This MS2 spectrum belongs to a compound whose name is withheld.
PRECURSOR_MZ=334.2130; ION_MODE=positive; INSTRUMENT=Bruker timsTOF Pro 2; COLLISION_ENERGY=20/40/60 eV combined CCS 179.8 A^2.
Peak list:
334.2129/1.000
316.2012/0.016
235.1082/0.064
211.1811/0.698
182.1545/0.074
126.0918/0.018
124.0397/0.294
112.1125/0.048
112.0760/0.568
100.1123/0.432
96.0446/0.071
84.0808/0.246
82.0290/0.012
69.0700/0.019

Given [M+H]+, one obtains M = 334.2130 - 1.0073 = 333.2057 Da.
With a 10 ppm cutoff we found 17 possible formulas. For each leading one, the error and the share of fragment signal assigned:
C18H27N3O3 +1.4 ppm, 99%
C15H28FN3O4 -2.0 ppm, 85%
C13H28ClN7O +4.0 ppm, 86%
C12H28N7O2P +4.5 ppm, 97%
C14H23N9O +9.5 ppm, 85%
The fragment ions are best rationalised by C18H27N3O3 (delta +1.4 ppm, RDBE 7).
Fragment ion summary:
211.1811 C12H23N2O+, loss of C6H5NO2
124.0397 C6H6NO2+, loss of C12H22N2O
112.0760 C6H10NO+, loss of C12H18N2O2
100.1123 C6H14N+, loss of C12H14N2O3
84.0808 C5H10N+, loss of C13H18N2O3; tetrahydropyridinium (piperidine type)
Each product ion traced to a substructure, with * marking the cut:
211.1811 *N1CCCC(C(=O)N2CCC(C)CC2)C1
124.0397 *C(=O)Cc1cc(C)on1
100.1123 *N1CCC(C)CC1
The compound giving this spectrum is 2-(5-methyl-1,2-oxazol-3-yl)-1-[3-(4-methylpiperidine-1-carbonyl)piperidin-1-yl]ethan-1-one, C18H27N3O3, SMILES C1CCN(C(=O)Cc2cc(C)on2)CC1C(=O)N1CCC(C)CC1.
